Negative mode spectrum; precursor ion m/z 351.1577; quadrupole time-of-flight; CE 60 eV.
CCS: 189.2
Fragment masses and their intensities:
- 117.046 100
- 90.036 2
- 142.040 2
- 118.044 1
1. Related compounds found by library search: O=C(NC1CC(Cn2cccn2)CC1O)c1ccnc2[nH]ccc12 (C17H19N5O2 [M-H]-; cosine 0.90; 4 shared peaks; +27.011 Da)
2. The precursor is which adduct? [M-H]-
3. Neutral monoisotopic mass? 352.1648
4. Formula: C18H20N6O2
5. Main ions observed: 117.046 C7H5N2-
6. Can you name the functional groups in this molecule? amide, lactam, benzene ring, imidazole, pyrazole
7. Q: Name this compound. N-[(2R,3R)-1-methyl-2-(1-methyl-1H-imidazol-5-yl)-6-oxopiperidin-3-yl]-1H-indazole-3-carboxamide
8. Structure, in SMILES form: CN1C(=O)CCC(NC(=O)c2n[nH]c3ccccc23)C1c1cncn1C
